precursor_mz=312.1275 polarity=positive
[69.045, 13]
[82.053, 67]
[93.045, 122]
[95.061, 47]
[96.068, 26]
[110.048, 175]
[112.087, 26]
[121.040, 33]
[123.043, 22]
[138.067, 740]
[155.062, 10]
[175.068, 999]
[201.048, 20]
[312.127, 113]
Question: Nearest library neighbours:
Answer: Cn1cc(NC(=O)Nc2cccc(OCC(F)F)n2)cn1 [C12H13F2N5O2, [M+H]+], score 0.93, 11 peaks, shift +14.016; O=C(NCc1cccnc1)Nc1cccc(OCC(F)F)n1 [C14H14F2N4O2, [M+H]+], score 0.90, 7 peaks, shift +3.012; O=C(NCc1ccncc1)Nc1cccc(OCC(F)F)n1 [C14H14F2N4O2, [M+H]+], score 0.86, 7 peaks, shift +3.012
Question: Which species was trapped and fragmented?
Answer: [M+H]+
Question: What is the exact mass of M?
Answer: 311.1194
Question: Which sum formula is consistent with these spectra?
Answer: C13H15F2N5O2
Question: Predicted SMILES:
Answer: Cc1n[nH]c(C)c1NC(=O)Nc1cccc(OCC(F)F)n1
Question: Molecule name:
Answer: 1-[6-(2,2-difluoroethoxy)pyridin-2-yl]-3-(3,5-dimethyl-1H-pyrazol-4-yl)urea
Question: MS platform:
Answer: Bruker timsTOF Pro 2
Question: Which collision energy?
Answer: stepped 20/40/60 eV
Question: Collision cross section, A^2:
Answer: 168.8
